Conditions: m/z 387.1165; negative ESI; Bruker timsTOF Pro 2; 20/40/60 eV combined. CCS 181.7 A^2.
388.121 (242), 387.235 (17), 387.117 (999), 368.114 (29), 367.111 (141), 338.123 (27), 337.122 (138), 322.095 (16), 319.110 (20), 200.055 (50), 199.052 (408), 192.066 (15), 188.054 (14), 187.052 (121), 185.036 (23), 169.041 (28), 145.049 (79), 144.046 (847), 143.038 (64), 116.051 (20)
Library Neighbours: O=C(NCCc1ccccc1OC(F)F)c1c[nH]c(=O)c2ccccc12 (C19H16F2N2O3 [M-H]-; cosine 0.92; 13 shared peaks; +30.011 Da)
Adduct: [M-H]-
Neutral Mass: 388.1235
Formula: C20H18F2N2O4
Fragments: 367.111 C20H16FN2O4-, 199.052 C11H7N2O2-, 144.046 C9H6NO-
Smiles: COc1ccc(CCNC(=O)c2c[nH]c(=O)c3ccccc23)cc1OC(F)F
